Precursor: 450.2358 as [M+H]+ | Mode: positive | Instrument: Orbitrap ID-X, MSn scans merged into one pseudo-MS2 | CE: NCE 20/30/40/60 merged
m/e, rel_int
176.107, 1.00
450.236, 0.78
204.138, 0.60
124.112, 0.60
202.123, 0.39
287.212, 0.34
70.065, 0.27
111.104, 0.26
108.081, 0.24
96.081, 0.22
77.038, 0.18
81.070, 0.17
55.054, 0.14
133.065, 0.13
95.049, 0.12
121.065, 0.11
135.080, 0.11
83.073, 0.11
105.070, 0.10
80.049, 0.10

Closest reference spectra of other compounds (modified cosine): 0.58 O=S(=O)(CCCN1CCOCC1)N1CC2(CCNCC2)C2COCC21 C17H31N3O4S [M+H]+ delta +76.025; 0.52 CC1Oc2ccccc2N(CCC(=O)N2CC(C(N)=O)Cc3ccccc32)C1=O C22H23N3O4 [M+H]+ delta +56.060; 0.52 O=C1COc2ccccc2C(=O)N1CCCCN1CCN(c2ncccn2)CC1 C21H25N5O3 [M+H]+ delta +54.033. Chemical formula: C24H30F3N3O2. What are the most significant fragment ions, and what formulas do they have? 287.212 C18H27N2O+, 204.138 C13H18NO+, 202.123 C13H16NO+, 176.107 C11H14NO+, 124.112 C8H14N+. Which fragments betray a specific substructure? 77.038 = phenyl. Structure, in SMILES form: C1CC(Oc2ccc(C(F)(F)F)cn2)CCN1C1CCN(CCOc2ccccc2)CC1.
